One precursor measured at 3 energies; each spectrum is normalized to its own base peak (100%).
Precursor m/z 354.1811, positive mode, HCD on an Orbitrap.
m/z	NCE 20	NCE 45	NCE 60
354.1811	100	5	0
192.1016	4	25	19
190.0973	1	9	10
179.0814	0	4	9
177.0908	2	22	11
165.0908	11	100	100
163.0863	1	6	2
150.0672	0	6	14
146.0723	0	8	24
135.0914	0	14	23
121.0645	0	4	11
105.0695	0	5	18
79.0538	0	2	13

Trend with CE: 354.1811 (C20H24N3O3+) dominant early, 165.0908 (C10H13O2+) dominant late.
Question: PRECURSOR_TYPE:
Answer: [M+H]+
Question: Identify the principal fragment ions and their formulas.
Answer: 192.1016 C11H14NO2+, 177.0908 C11H13O2+, 165.0908 C10H13O2+, 135.0914 C8H11N2+, 121.0645 C8H9O+, 105.0695 C8H9+, 79.0538 C6H7+
Question: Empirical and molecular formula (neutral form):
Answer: C20H23N3O3
Question: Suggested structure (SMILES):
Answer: COc1cc2c(cc1OC)CN(C(=O)c1cc3c(nn1)CCCC3)CC2
